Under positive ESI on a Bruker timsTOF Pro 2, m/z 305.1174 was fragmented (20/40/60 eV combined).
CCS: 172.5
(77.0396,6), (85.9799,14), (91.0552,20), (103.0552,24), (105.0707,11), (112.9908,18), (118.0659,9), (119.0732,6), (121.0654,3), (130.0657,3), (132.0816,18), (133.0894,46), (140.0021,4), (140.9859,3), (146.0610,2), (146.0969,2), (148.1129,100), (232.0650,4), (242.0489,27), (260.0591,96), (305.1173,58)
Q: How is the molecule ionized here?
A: [M+H]+
Q: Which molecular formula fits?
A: C15H17ClN4O
Q: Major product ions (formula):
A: 260.0591 C13H11ClN3O+; 148.1129 C10H14N+; 133.0894 C9H11N+
Q: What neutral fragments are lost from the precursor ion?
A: C2H7N (dimethylamine or ethylamine) to 260.0591
Q: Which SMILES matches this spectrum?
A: CN(C)CC(NC(=O)c1ncncc1Cl)c1ccccc1
